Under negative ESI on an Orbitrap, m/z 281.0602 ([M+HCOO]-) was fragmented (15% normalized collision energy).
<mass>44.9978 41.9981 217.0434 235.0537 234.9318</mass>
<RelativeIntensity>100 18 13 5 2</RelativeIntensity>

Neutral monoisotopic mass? 236.0619. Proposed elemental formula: C11H12N2O2S. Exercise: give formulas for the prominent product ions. 235.0537 C11H11N2O2S-, 217.0434 C11H9N2OS-, 44.9978 CHO2-, 41.9981 CNO-. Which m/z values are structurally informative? 41.9981 = cyanate. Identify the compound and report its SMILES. ON(C(N)=O)C(C)c1cc2ccccc2s1. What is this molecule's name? Zileuton.
